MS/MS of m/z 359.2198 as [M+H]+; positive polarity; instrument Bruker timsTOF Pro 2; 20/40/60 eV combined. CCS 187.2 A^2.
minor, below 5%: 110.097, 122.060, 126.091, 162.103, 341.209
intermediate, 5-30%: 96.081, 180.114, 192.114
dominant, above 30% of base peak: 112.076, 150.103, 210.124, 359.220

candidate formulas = C15H27FN6O3 (-1.0 ppm), C18H26N6O2 (+2.2 ppm), C20H35ClOS (+7.8 ppm), C19H35O2PS (+8.3 ppm); 40 CHNOPSFCl formulas within 10 ppm
formula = C18H26N6O2
fragments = 210.124 C10H16N3O2+; 150.103 C8H12N3+; 112.076 C6H10NO+
groups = alcohol, tertiary amine, piperidine
smiles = Cc1noc(CC2(O)CCCN(Cc3nnc(C4CC4)n3C3CC3)C2)n1
